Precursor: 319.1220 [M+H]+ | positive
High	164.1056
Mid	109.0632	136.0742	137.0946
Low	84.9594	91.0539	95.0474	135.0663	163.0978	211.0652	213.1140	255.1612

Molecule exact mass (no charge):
318.1150
Which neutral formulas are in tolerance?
C15H18N4O2S (-1.0 ppm), C13H12F2N8 (-1.8 ppm), C12H16F2N4O4 (+2.4 ppm); 28 CHNOPSFCl formulas within 5 ppm
Best-fit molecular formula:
C15H18N4O2S
Formula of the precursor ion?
C15H19N4O2S+
Annotate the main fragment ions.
164.1056 C8H12N4+, 137.0946 C7H11N3+, 136.0742 C6H8N4+
Structure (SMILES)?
O=S(=O)(Cc1ccccc1)Nc1cnc(N2CCCC2)nc1
MS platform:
Orbitrap ID-X
Energy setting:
45% (normalized)
